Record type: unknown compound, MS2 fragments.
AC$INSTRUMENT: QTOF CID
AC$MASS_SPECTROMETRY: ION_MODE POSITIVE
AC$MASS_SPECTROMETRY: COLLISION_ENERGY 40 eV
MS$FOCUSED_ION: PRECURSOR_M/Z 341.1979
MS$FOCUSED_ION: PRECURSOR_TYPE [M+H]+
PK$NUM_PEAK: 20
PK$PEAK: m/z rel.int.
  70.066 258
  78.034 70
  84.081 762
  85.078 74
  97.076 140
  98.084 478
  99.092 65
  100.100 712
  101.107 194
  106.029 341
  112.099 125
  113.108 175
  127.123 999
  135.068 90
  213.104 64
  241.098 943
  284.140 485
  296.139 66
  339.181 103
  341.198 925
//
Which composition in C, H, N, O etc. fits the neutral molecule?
C19H24N4O2
What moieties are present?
amide; tertiary amine; benzene ring; pyridine; piperazine
Annotation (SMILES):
CN1CCN(CCOc2ccc(NC(=O)c3ccncc3)cc2)CC1
